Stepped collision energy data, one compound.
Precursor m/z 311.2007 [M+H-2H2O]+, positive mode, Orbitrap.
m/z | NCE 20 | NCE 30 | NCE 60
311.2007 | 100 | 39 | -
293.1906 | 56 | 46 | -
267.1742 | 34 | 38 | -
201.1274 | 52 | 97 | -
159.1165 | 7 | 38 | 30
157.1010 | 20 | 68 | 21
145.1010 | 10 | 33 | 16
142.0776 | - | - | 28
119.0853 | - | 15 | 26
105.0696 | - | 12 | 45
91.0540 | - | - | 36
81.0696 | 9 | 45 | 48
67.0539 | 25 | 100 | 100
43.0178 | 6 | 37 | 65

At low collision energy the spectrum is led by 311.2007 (C21H27O2+); at high energy, 67.0539 (C5H7+) takes over.
Fragments	293.1906 C21H25O+, 267.1742 C19H23O+, 201.1274 C14H17O+, 159.1165 C12H15+, 157.1010 C12H13+, 145.1010 C11H13+, 142.0776 C11H10+, 119.0853 C9H11+
Formula	C21H30O4
Class	Steroids and steroid derivatives / Oxosteroids
Smiles	CC(=O)C1=CCC2C3CC=C4CC(O)CC(O)C4(C)C3C(O)CC12C
